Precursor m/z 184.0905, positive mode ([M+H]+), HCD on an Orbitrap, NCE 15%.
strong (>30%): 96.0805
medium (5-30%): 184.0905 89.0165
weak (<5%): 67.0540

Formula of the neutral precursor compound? C8H13N3S. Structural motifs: tertiary amine; alkyne. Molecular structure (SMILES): C#CC(C)(C)N1CNC(=S)NC1.
